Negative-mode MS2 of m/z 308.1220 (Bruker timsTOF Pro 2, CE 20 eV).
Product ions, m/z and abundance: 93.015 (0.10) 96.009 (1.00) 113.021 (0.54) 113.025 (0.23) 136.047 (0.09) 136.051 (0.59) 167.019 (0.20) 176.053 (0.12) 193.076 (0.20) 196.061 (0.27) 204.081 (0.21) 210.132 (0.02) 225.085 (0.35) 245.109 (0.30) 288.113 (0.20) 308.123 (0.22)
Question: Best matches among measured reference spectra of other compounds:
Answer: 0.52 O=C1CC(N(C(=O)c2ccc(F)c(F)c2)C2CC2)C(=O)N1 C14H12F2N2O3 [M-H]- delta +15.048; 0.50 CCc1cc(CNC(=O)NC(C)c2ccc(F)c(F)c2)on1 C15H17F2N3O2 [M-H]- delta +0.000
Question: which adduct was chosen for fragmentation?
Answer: [M-H]-
Question: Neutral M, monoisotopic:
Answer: 309.1289
Question: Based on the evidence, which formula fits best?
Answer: C15H17F2N3O2
Question: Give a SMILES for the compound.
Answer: CCC(NC(=O)NCc1cc(C)no1)c1cc(F)ccc1F
